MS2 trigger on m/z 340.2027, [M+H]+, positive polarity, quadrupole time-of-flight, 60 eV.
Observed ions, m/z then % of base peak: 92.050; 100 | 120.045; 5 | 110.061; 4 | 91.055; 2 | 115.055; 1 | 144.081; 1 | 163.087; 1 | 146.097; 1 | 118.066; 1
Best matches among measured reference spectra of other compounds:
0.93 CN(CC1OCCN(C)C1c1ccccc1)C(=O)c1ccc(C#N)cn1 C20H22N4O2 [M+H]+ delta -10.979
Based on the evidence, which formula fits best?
C20H25N3O2
Any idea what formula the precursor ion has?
C20H26N3O2+
Note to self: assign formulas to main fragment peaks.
120.045 C7H6NO+; 110.061 C6H8NO+; 92.050 C6H6N+
Double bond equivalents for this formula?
10
Annotated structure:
Cc1cccc(C(=O)N(C)CC2OCCN(C)C2c2ccccc2)n1
Identify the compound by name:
N,6-dimethyl-N-{[(2S,3S)-4-methyl-3-phenylmorpholin-2-yl]methyl}pyridine-2-carboxamide
